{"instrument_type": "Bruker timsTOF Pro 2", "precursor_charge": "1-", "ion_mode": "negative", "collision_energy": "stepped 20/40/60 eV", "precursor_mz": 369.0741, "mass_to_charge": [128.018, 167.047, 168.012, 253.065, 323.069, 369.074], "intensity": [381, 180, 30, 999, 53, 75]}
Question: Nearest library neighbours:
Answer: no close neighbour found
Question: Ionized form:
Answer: [M+HCOO]-
Question: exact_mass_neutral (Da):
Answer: 324.0755
Question: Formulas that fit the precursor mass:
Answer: C12H15F3N2O3S (+1.1 ppm), C9H20Cl2F2N4S (+1.6 ppm), C12H18F2N2O2S2 (-5.8 ppm), C11H17FN2O6S (-10.0 ppm); 86 CHNOPSFCl formulas within 10 ppm
Question: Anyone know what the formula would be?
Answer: C12H15F3N2O3S
Question: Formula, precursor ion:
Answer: C13H16F3N2O5S-
Question: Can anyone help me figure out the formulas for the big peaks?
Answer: 323.069 C12H14F3N2O3S-, 253.065 C11H13N2O3S-, 168.012 C7H6NO2S-, 128.018 C5H6NOS-
Question: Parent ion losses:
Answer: CH2O2 (formic acid from the adduct) to 323.069
Question: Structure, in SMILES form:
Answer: Cc1sc(=O)n(CC(=O)N2CCC(O)(C(F)(F)F)C2)c1C
